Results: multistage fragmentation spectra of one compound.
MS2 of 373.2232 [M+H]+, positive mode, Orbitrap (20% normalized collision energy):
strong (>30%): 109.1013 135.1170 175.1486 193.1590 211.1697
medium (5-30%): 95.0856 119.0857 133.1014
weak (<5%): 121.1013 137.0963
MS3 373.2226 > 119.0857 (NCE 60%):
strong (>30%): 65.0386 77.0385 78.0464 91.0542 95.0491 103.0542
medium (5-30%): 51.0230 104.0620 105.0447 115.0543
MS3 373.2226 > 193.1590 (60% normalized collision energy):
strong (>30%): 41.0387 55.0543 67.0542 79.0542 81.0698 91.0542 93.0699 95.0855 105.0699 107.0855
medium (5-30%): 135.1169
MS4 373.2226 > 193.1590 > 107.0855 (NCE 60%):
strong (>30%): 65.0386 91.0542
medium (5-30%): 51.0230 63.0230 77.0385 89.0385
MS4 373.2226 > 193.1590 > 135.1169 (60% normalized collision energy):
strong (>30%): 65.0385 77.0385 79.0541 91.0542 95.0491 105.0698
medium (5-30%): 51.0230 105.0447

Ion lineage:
C19H33O7+ -(C10H22O7)-> C9H11+
C19H33O7+ -(C6H12O6)-> C13H21O+ -(C5H10O)-> C8H11+
C19H33O7+ -(C6H12O6)-> C13H21O+ -(C3H6O)-> C10H15+
Which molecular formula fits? C19H32O7. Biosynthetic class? Terpenoids / Apocarotenoids. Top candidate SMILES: C(C)(CCC1C(C)=CC(=O)CC1(C)C)OC1OC(CO)C(O)C(O)C1O. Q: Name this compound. 3,5,5-Trimethyl-4-[3-(beta-D-glucopyranosyloxy)butyl]-2-cyclohexene-1-one. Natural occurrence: Epimedium sagittatum, Epimedium grandiflorum.
